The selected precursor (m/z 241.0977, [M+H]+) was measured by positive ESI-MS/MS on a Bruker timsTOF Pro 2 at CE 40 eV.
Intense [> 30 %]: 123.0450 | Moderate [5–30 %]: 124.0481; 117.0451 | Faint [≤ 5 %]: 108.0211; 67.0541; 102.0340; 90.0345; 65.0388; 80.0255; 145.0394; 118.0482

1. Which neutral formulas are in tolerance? C6H14ClFN6O (+1.1 ppm), C9H15F3N2S (-1.6 ppm), C14H12N2O2 (+2.3 ppm), C6H16N4O4S (+5.0 ppm), C13H17ClO2 (-5.3 ppm); 16 CHNOPSFCl formulas within 10 ppm
2. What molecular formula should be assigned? C14H12N2O2
3. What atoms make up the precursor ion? C14H13N2O2+
4. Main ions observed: 123.0450 C7H7O2+; 117.0451 C7H5N2+; 108.0211 C6H4O2+
5. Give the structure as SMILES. CCc1ccc(C(=O)Nc2ccc(C#N)cc2)o1
